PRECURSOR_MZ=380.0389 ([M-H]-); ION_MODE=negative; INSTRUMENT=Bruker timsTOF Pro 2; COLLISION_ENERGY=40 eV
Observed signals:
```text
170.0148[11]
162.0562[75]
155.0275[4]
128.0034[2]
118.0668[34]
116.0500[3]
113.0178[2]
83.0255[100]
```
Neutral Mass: 381.0453
Precursor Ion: C15H14N3O5S2-
Fragments: 162.0562 C9H8NO2-, 155.0275 C6H7N2OS-, 118.0668 C8H8N-
Formula: C15H15N3O5S2
Rdbe: 10
Groups: carboxylic acid, amide, aniline nitrogen, sulfonamide, benzene ring, thiazole
Smiles: c1ccc2c(c1C(=O)O)N(S(=O)(=O)c1sc(NC(C)=O)nc1C)CC2
